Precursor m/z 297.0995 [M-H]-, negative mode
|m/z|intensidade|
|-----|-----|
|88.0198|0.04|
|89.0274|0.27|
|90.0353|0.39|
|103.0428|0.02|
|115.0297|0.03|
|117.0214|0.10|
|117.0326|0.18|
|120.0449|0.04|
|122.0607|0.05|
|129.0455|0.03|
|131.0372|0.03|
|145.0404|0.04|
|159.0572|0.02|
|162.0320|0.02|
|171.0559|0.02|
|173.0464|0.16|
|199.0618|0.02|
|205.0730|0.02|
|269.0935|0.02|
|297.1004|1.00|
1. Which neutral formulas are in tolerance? C14H22Cl2F2 (+0.4 ppm), C15H14N4O3 (+0.6 ppm), C11H18F3N2O2P (+3.3 ppm), C12H20F2O4S (+5.8 ppm), C10H20FN2O5P (-8.8 ppm); 38 CHNOPSFCl formulas within 10 ppm
2. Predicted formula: C15H14N4O3
3. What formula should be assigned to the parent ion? C15H13N4O3-
4. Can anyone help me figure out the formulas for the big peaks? 173.0464 C8H5N4O-, 122.0607 C7H8NO-, 120.0449 C7H6NO-, 90.0353 C6H4N-, 89.0274 C6H3N-
5. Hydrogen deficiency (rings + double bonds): 11
6. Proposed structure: O=C(c1ccc2[nH]nnc2c1)N1CCOC(c2ccco2)C1
7. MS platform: Bruker timsTOF Pro 2
8. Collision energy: 40 eV
9. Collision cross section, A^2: 174.3
